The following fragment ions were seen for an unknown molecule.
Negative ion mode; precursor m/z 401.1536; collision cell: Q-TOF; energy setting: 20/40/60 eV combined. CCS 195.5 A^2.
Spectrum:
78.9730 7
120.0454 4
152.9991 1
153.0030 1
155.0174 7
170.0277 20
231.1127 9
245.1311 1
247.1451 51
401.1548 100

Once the [M-H]- adduct is accounted for, M = 401.1536 + 1.0073 = 402.1609 Da.
Mass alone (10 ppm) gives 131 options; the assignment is C21H26N2O4S, error -1.1 ppm, RDBE 10.
What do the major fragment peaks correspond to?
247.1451 C14H19N2O2-, loss of C7H6O2S
231.1127 C13H15N2O2-, loss of C8H10O2S
170.0277 C7H8NO2S-, loss of C14H17NO2
155.0174 C7H7O2S-, loss of C14H18N2O2
120.0454 C7H6NO-, loss of C14H19NO3S
78.9730 HNO2S-, loss of C21H24NO2
Suggested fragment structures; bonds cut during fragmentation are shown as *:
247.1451 *N1CCC(C(=O)NCc2ccc(OC)cc2)CC1
231.1127 *Oc1ccc(CNC(=O)C2CCN(*)CC2)cc1
170.0277 *N(*)S(=O)(=O)Cc1ccccc1
155.0174 *S(=O)(=O)Cc1ccccc1
What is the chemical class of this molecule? Piperidines
Formula C21H26N2O4S - structure COc1ccc(CNC(=O)C2CCN(S(=O)(=O)Cc3ccccc3)CC2)cc1.
